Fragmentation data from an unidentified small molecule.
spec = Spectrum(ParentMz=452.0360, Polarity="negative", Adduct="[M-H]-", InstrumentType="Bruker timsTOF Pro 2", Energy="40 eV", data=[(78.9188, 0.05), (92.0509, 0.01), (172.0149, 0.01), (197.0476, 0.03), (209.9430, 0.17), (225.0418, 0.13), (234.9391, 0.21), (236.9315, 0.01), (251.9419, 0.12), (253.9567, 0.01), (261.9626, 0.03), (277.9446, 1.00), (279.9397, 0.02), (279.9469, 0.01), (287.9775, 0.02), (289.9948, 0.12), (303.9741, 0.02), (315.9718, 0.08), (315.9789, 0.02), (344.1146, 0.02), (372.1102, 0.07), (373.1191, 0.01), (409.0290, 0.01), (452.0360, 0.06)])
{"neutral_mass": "453.0437", "neutral_losses": "BrH (hydrogen bromide) to 372.1102", "formula": "C20H16BrN5O3", "smiles": "O=C1CCC(c2noc(-c3cc(Br)cc4[nH]c(=O)[nH]c34)n2)CN1c1ccccc1"}
